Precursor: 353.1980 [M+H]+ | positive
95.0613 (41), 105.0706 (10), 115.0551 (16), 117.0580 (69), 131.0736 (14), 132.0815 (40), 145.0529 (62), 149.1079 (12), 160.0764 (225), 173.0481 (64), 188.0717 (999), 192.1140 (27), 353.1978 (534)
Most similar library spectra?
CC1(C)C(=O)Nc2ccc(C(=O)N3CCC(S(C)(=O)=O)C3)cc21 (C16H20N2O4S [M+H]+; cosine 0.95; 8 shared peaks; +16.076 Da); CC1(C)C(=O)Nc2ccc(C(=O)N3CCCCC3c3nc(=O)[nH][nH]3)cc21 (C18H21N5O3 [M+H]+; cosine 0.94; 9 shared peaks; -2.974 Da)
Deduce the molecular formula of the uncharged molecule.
C20H24N4O2
Which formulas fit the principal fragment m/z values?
188.0717 C11H10NO2+; 160.0764 C10H10NO+; 117.0580 C8H7N+
Output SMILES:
Cn1cc(CC2CCN(C(=O)c3ccc4c(c3)C(C)(C)C(=O)N4)C2)cn1
Which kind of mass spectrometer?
Bruker timsTOF Pro 2
Which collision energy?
20/40/60 eV combined
CCS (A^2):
186.9
